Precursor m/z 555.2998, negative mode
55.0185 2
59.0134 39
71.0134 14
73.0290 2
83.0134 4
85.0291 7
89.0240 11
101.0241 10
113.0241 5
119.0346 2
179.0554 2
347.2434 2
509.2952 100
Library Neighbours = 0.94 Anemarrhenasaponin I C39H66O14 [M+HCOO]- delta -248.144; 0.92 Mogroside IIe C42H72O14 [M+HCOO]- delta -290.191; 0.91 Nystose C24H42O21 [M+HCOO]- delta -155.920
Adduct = [M+HCOO]-
Neutral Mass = 510.3040
Candidate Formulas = C21H41ClF2N8O2 (+1.4 ppm), C22H47N4O5PS (+2.2 ppm), C24H46O11 (-4.7 ppm); 70 CHNOPSFCl formulas within 5 ppm
Formula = C24H46O11
Smiles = CCCCCCCCCCCCOC1OC(CO)C(OC2OC(CO)C(O)C(O)C2O)C(O)C1O
Instrument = Orbitrap ID-X
Collision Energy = NCE 15/20/60 merged
